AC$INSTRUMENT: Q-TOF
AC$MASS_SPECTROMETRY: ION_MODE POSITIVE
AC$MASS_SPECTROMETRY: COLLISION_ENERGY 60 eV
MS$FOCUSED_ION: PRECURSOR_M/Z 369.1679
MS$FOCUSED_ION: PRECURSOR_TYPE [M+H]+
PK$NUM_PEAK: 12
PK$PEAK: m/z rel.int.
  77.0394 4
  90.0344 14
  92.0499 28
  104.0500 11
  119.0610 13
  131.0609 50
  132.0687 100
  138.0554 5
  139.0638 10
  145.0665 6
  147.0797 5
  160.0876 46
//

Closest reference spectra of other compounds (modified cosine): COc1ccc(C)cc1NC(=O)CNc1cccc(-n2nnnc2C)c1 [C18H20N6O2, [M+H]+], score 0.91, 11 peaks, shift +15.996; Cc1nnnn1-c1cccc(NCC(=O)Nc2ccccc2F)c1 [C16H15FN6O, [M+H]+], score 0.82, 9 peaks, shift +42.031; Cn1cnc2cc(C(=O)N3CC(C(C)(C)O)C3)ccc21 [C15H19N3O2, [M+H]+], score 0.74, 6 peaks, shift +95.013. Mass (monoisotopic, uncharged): 368.1597. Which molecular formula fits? C18H20N6O3. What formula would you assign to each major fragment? 132.0687 C8H8N2+; 131.0609 C8H7N2+; 92.0499 C6H6N+. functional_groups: amide, methoxy, aniline nitrogen, benzene ring. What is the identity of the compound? N-(2,5-dimethoxyphenyl)-2-{[3-(5-methyl-1H-1,2,3,4-tetrazol-1-yl)phenyl]amino}acetamide. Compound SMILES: COc1ccc(OC)c(NC(=O)CNc2cccc(-n3nnnc3C)c2)c1.
